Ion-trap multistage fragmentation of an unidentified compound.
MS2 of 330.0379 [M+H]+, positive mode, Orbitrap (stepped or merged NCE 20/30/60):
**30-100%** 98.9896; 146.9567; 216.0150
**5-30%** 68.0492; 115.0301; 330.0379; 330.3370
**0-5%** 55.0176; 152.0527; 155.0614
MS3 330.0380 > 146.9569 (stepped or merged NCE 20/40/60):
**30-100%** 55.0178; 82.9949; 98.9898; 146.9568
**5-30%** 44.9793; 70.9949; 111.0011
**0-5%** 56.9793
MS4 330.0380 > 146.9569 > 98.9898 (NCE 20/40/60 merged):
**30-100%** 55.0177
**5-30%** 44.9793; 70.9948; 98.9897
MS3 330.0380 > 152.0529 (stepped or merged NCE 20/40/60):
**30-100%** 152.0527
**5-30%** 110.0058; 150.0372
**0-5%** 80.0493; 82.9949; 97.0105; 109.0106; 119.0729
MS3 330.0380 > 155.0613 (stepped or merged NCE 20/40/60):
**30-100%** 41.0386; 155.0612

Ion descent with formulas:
C12H13FN3O3S2+ -(C8H10FN3O)-> C4H3O2S2+ -(OS)-> C4H3OS+
C12H13FN3O3S2+ -(C5H5NO2S2)-> C7H8FN2O+
formula	C12H12FN3O3S2
smiles	O=S(=O)(c1cccs1)N1CCC(Oc2ncc(F)cn2)C1
